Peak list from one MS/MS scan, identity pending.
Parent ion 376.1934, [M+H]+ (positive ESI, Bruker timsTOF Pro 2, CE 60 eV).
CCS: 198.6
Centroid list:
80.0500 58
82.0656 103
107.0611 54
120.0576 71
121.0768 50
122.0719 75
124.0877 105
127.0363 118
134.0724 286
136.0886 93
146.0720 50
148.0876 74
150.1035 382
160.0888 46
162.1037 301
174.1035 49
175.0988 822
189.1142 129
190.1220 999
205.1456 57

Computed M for [M+H]+: 376.1934 - 1.0073 = 375.1861
Only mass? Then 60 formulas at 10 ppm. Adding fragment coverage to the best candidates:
C15H30N5O2PS +0.9 ppm, 100%
C19H23F2N5O -2.5 ppm, 100%
C17H25N7OS +5.3 ppm, 100%
C16H24F3N5O2 -5.6 ppm, 100%
Peak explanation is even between C19H23F2N5O and C17H25N7OS. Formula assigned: C19H23F2N5O (-2.5 ppm, RDBE 10).
Main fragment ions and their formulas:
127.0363 C7H5F2+, loss of C12H19N5O
82.0656 C5H8N+, loss of C14H16F2N4O
80.0500 C5H6N+, loss of C14H18F2N4O
Answer: C19H23F2N5O, O=C(CN1CCN(c2cc(C3CC3)n[nH]2)CC1)NCc1cc(F)cc(F)c1
